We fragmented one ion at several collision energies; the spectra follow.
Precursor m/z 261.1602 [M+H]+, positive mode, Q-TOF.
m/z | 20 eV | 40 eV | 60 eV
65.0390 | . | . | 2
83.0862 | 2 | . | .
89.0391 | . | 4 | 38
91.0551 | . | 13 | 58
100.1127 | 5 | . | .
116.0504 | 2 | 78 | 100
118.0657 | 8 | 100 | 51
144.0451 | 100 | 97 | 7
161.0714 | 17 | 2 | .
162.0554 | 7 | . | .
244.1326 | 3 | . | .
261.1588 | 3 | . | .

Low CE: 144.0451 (C9H6NO+) most intense. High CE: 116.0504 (C8H6N+) most intense.
{"fragments": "161.0714 C9H9N2O+; 144.0451 C9H6NO+; 118.0657 C8H8N+; 116.0504 C8H6N+", "formula": "C15H20N2O2", "name": "N-(1-hydroxy-2,3-dimethylbutan-2-yl)-1H-indole-5-carboxamide", "smiles": "CC(C)C(C)(CO)NC(=O)c1ccc2[nH]ccc2c1"}
